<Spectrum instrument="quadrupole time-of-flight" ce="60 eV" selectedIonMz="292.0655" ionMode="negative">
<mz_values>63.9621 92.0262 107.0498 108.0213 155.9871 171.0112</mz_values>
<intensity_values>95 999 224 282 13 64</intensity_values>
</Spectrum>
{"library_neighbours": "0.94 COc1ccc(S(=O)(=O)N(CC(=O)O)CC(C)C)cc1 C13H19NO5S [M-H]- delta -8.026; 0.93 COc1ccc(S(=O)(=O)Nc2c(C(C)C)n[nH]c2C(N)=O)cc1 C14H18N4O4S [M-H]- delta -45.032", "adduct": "[M-H]-", "neutral_mass": "293.0722", "candidate_formulas": "C14H13ClFN3O (-1.2 ppm), C7H12F5N5S (-2.0 ppm), C14H15NO4S (+2.0 ppm); 41 CHNOPSFCl formulas within 10 ppm", "formula": "C14H15NO4S", "smiles": "COc1ccc(S(=O)(=O)Nc2ccc(C)cc2O)cc1"}
